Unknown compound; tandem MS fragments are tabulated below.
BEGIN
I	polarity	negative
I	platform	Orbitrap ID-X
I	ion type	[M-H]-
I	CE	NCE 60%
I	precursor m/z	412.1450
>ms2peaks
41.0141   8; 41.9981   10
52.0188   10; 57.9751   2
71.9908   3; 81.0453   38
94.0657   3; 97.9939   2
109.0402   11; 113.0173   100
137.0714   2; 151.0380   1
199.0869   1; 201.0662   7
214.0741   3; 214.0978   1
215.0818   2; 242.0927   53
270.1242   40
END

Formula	C20H23N5O3S
Smiles	C1CN(CC(=O)Nc2nc(C)cs2)CCC12NC(=O)N(Cc1ccccc1)C2=O
